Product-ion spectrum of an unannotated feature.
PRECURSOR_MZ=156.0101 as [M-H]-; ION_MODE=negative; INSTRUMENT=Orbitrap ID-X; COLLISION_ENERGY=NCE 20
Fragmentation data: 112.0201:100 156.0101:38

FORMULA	C6H4FNO3
SMILES	c1(F)c[nH]cc(C(=O)O)c1=O
